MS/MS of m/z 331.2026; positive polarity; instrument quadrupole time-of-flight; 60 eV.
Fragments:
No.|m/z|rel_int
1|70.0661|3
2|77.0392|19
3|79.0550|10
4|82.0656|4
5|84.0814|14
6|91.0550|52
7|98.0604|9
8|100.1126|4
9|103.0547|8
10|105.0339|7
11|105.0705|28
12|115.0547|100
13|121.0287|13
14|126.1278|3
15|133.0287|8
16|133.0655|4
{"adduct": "[M+H]+", "neutral_mass": "330.1943", "diagnostic_ions": "105.0339 = benzoyl, 77.0392 = phenyl", "formula": "C19H26N2O3", "groups": "amide; lactam; benzene ring; piperazine", "smiles": "CC(C)CN1CCN(C(=O)c2ccccc2OC2CC2)C(C)C1=O"}
